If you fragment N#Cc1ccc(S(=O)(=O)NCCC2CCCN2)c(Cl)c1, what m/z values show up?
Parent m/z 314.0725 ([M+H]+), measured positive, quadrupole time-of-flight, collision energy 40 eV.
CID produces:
strong (>30%): 199.9575 [C7H3ClNO2S+] 164.0016 135.9955 [C7H3ClN+]
medium (5-30%): 228.9839 [C8H6ClN2O2S+] 81.0709 [C6H9+] 79.0554 [C6H7+] 151.9901 98.0975 [C6H12N+]
weak (<5%): 314.0726 [C13H17ClN3O2S+] 96.0820 [C6H10N+] 100.0191 [C7H2N+] 70.0665 [C4H8N+] 77.0398 [C6H5+]
